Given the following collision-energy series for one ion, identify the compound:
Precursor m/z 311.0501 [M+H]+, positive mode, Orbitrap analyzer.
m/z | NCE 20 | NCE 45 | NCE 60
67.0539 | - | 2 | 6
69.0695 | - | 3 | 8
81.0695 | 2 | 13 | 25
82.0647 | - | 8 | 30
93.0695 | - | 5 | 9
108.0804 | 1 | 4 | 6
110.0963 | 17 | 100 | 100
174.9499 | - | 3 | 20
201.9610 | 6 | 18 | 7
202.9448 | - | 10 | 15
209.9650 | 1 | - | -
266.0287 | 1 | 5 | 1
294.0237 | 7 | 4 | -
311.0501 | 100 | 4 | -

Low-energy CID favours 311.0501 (C12H16BrN4O+), whereas high-energy CID favours 110.0963 (C7H12N+).
fragments: 201.9610 C5H5BrN3O+; 110.0963 C7H12N+; 82.0647 C5H8N+; 81.0695 C6H9+
formula: C12H15BrN4O
smiles: O=C(NC12CCCC1NCC2)c1ncc(Br)cn1
